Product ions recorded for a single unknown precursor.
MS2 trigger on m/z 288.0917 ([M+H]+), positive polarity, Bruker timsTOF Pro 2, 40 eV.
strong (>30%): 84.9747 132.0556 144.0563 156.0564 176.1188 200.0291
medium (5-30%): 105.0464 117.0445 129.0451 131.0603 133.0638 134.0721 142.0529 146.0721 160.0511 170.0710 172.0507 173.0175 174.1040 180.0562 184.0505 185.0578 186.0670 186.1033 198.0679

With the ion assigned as [M+H]+, the free molecule has mass 288.0917 - 1.0073 = 287.0844.
The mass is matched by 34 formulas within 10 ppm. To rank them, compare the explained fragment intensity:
C13H13N5OS +1.2 ppm, 98%
C10H14FN5O2S -2.8 ppm, 89%
C15H14ClN3O +6.6 ppm, 85%
Consensus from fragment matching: C13H13N5OS (+1.2 ppm error, RDBE 10).
Main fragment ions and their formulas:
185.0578 C10H7N3O+, loss of C3H7N2S
184.0505 C10H6N3O+, loss of C3H8N2S
176.1188 C10H14N3+, loss of C3N2OS
170.0710 C10H8N3+, loss of C3H6N2OS
156.0564 C9H6N3+, loss of C4H8N2OS
146.0721 C8H8N3+, loss of C5H6N2OS
144.0563 C8H6N3+, loss of C5H8N2OS
134.0721 C7H8N3+, loss of C6H6N2OS
132.0556 C7H6N3+, loss of C6H8N2OS
Compound: CCCNc1ccc(C#N)cc1NC(=O)c1csnn1; Formula: C13H13N5OS
